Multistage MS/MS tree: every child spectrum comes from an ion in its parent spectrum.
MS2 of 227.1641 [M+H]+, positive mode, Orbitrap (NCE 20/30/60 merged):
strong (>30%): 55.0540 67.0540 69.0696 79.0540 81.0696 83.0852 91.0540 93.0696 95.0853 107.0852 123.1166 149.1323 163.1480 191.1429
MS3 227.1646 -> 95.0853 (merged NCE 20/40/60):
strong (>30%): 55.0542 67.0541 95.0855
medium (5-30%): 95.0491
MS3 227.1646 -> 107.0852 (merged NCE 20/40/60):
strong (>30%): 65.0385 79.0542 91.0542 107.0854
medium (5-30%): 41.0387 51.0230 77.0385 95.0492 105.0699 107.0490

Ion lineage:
C13H23O3+ -(C6H12O3)-> C7H11+
C13H23O3+ -(C5H12O3)-> C8H11+
Q: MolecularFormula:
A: C13H22O3
Q: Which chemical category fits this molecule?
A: Fatty Acyls / Fatty alcohols
Q: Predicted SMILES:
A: CC(O)C(C)CCCCCC1C=CC(=O)O1
Q: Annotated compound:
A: (2S)-2-[(6S)-7-hydroxy-6-methyloctyl]-2H-furan-5-one
Q: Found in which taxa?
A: Streptomyces albidoflavus, Streptomyces koyangensis, Streptomyces coelicolor
